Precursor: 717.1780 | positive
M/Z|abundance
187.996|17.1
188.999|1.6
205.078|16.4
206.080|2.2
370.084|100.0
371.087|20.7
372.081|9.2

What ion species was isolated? [2M+Na]+. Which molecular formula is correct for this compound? C16H17N3O4S. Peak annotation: 205.078 C9H14N2NaS+, 187.996 C7H3NNaO4+. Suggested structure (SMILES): N(C)(Cc1nc2c(s1)CCCC2)C(=O)c1cccc([N+](=O)[O-])c1O. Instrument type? Bruker timsTOF Pro 2. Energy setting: 40 eV. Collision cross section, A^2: 245.8.
